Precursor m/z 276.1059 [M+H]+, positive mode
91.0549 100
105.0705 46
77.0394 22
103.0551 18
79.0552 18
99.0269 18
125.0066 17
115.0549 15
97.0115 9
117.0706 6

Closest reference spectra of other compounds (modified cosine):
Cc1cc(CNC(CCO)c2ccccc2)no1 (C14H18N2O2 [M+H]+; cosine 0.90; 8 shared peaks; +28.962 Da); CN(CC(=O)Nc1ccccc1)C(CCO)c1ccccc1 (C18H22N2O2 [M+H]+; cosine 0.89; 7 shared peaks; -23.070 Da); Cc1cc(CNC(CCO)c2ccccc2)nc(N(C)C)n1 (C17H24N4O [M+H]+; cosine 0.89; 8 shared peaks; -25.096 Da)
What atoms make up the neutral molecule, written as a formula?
C15H17NO2S
Main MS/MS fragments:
105.0705 C8H9+, 91.0549 C7H7+, 77.0394 C6H5+
Which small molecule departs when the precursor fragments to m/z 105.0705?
C7H9NO2S
Any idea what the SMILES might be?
C(CCO)(NC(=O)c1cscc1C)c1ccccc1
Which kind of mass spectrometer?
Bruker timsTOF Pro 2
CE:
60 eV
CCS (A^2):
161.4
